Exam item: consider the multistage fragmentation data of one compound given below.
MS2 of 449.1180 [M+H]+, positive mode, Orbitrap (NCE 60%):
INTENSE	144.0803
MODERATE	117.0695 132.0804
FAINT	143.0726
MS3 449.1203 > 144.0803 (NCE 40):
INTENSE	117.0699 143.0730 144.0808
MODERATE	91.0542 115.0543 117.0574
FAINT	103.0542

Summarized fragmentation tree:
C21H25N2O5S2+ -(C11H15NO5S2)-> C10H10N+
Question: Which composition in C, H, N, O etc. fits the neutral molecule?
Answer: C21H24N2O5S2
Question: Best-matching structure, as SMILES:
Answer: COc1ccc(S(=O)(=O)C2CS(=O)(=O)CC2NCCc2c[nH]c3ccccc23)cc1
